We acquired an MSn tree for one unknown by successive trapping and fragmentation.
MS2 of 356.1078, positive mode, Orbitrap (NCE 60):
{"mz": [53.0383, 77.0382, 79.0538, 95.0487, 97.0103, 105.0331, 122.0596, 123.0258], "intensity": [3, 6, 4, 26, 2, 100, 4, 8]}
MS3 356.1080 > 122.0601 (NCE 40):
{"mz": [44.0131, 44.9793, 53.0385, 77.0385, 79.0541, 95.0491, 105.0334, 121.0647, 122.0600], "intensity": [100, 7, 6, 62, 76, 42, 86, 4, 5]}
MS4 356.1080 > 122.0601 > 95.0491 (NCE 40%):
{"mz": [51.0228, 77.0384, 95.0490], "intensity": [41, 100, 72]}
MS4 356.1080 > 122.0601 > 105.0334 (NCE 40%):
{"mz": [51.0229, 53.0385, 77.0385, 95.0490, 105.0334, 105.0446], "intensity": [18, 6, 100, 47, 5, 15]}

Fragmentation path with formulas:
C17H23ClNO3S+ -(C10H15ClO2S)-> C7H8NO+ -(CHN)-> C6H7O+
C17H23ClNO3S+ -(C10H15ClO2S)-> C7H8NO+ -(H3N)-> C7H5O+
ADDUCT	[M+H]+
FORMULA	C17H22ClNO3S
SMILES	COC(=O)CCCCC1SCC(NC(=O)c2ccccc2)C1Cl
